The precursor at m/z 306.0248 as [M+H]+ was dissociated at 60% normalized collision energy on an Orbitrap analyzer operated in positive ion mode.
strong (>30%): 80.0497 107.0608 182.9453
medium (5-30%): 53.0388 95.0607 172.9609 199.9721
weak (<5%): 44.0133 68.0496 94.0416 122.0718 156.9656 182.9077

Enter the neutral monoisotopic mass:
305.0164
Best-matching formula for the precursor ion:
C13H13BrN3O+
Peak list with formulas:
182.9453 C7H4BrO+, 107.0608 C6H7N2+, 80.0497 C5H6N+
Deduce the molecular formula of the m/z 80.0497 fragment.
C5H6N+
Assign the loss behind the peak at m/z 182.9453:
C6H9N3
Predicted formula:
C13H12BrN3O
What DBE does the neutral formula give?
9
Substructure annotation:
amide; benzene ring; imidazole; aryl bromide
Structure, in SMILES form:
O=C(c1ccc(Br)cc1)N1CCc2nc[nH]c2C1
